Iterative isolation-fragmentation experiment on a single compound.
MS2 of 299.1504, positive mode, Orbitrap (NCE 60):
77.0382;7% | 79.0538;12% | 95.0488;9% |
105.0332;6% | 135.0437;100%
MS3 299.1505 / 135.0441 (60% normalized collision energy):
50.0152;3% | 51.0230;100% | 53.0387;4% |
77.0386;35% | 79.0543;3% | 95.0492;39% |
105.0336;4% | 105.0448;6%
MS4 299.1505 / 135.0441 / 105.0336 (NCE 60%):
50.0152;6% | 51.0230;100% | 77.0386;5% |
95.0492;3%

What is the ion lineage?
C16H19N4O2+, minus C8H12N4 gives C8H7O2+, minus CH2O gives C7H5O+
Q: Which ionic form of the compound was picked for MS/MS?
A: [M+H]+
Q: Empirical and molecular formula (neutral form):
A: C16H18N4O2
Q: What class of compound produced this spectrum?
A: Diazinanes / Piperazines
Q: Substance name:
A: piribedil
Q: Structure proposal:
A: c1cnc(N2CCN(Cc3ccc4c(c3)OCO4)CC2)nc1
